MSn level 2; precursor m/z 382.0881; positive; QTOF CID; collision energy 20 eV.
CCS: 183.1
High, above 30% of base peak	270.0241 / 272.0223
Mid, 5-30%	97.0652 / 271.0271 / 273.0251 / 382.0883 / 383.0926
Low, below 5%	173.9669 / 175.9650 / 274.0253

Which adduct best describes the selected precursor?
[M+H]+
Provide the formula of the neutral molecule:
C15H20BrN5O2
Identify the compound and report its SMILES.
CC(C)c1noc(C(Nc2ncc(Br)cn2)C2CCOCC2)n1
